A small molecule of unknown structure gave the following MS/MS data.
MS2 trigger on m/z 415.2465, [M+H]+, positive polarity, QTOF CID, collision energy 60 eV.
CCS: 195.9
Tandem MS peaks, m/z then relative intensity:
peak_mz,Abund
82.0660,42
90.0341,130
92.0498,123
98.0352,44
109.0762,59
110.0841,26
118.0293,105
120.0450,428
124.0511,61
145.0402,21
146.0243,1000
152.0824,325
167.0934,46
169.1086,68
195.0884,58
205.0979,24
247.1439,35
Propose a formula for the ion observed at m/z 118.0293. C7H4NO+. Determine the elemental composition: C21H30N6O3. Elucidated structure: CCCN(CCC)C(=O)c1ccc(NC(=O)N2CCC(c3nc(=O)[nH][nH]3)CC2)cc1.
